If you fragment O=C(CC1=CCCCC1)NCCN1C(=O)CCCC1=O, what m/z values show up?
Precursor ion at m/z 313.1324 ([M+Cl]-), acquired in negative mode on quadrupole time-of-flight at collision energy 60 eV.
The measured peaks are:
strong (>30%): 101.040 115.043 117.046 128.072 144.057
medium (5-30%): 89.040 157.054
weak (<5%): 118.067 152.072 156.046
Ion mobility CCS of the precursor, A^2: 178.9
